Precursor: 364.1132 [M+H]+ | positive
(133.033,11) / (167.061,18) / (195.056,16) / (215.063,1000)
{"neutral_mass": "363.1053", "formula": "C17H18FN3O3S", "precursor_ion": "C17H19FN3O3S+", "smiles": "O=C(NCC1CCS(=O)(=O)C1)c1cccnc1Nc1ccccc1F", "name": "N-[(1,1-dioxo-1lambda6-thiolan-3-yl)methyl]-2-[(2-fluorophenyl)amino]pyridine-3-carboxamide", "instrument": "Bruker timsTOF Pro 2", "collision_energy": "40 eV", "ccs": "186.4"}
